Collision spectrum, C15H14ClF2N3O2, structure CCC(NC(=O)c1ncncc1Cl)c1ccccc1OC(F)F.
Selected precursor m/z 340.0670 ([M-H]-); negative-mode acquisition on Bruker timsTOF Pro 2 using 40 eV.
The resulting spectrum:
**Big peaks, > 30 %** 93.0356, 112.9906 [C4H2ClN2-], 133.0651 [C9H9O-], 155.9971 [C5H3ClN3O-], 158.0612 [C10H8NO-]
**Mid-size peaks, 5–30 %** 148.0747, 197.0259, 225.0529
**Small peaks, ≤ 5 %** 122.0345 [C5H4N3O-], 176.0696, 243.0193
